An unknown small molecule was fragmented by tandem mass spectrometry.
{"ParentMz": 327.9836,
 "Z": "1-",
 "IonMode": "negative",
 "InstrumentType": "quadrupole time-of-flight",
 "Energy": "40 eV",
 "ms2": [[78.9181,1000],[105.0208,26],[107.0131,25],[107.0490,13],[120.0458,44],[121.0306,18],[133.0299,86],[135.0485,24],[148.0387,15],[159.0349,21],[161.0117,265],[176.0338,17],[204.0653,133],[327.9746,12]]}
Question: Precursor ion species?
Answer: [M-H]-
Question: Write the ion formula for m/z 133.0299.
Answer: C8H5O2-
Question: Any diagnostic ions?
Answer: 78.9181 = bromide
Question: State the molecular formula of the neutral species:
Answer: C12H12BrNO5
Question: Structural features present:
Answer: carboxylic acid; amide; benzene ring; aryl bromide
Question: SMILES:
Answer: CC(NC(=O)c1cc(Br)c2c(c1)OCCO2)C(=O)O
